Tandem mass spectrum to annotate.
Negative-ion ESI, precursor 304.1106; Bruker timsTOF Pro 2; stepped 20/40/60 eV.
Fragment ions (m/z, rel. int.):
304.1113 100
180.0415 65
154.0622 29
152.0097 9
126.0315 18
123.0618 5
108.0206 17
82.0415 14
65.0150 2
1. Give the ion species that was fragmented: [M-H]-
2. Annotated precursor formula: C15H15FN3O3-
3. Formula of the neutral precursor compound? C15H16FN3O3
4. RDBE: 9
5. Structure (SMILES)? CCOC(=O)c1cc(NC(=O)C(C)c2cccc(F)c2)[nH]n1
